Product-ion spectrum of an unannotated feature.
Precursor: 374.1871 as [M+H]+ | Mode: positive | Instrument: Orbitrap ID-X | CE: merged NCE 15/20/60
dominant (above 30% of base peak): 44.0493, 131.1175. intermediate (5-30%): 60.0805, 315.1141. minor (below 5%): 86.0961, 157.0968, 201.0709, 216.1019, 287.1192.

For [M+H]+ the neutral molecule weighs 374.1871 - 1.0073 = 373.1798.
Mass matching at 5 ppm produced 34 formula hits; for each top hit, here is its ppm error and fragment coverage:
C10H22F3N9O3 +0.1 ppm, 100%
C20H24FN3O3 -0.9 ppm, 100%
C23H23N3O2 +2.1 ppm, 100%
Peak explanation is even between C20H24FN3O3 and C23H23N3O2. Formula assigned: C20H24FN3O3 (-0.9 ppm, RDBE 10).
Consistent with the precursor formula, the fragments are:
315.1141 C17H16FN2O3+, loss of C3H9N
131.1175 C6H15N2O+, loss of C14H10FNO2
60.0805 C3H10N+, loss of C17H15FN2O3
44.0493 C2H6N+, loss of C18H19FN2O3
Which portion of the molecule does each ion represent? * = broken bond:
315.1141 *C(=O)C(C)NC(=O)NCc1cccc(Oc2ccccc2F)c1
131.1175 *NC(C)C(=O)NCCC
60.0805 *NCCC
It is 2-[({[3-(2-fluorophenoxy)phenyl]methyl}carbamoyl)amino]-N-propylpropanamide, C20H24FN3O3; SMILES string CCCNC(=O)C(C)NC(=O)NCc1cccc(Oc2ccccc2F)c1.
